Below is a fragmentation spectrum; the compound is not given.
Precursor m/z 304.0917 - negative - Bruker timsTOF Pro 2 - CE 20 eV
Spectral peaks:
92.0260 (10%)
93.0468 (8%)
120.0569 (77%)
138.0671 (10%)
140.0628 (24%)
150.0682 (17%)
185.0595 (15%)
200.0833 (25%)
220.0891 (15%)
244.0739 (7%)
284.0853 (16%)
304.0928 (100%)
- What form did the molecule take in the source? [M-H]-
- What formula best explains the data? C12H14F3N3O3
- What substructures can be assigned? carboxylic acid, amide, pyrrolidine, pyrazole, trifluoromethyl
- Elucidated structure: CCn1cc(C(=O)N2CC(C(=O)O)C(C(F)(F)F)C2)cn1
